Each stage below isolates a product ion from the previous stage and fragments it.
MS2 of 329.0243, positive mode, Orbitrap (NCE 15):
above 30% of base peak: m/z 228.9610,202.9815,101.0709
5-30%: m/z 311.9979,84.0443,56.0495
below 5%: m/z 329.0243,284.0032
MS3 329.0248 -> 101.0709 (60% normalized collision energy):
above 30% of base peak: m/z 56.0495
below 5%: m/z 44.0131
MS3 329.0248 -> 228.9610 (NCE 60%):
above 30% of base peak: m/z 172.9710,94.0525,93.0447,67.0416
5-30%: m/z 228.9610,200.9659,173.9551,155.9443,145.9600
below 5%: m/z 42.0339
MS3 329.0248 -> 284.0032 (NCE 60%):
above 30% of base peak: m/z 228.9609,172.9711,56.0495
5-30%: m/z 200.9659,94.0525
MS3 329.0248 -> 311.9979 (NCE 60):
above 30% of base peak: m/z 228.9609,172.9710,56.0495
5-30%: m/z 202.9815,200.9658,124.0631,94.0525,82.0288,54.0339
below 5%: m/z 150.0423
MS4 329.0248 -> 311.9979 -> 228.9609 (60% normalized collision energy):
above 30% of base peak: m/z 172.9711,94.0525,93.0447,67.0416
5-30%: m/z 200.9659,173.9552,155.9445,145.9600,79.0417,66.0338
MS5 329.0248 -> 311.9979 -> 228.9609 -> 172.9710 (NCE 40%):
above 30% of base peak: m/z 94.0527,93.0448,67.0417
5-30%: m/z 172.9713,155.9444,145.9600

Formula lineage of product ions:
C11H14BrN4O3+ -(C7H5BrN2O2)-> C4H9N2O+
C11H14BrN4O3+ -(C4H8N2O)-> C7H6BrN2O2+
C11H14BrN4O3+ -(CH3NO)-> C10H11BrN3O2+
C11H14BrN4O3+ -(H3N)-> C11H11BrN3O3+ -(C4H5NO)-> C7H6BrN2O2+ -(C2O2)-> C5H6BrN2+
By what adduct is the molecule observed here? [M+H]+. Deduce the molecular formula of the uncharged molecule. C11H13BrN4O3. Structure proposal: Cn1cc(Br)cc(NC(=O)NC2(C(N)=O)CC2)c1=O. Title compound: 1-{[(5-bromo-1-methyl-2-oxo-1,2-dihydropyridin-3-yl)carbamoyl]amino}cyclopropane-1-carboxamide.
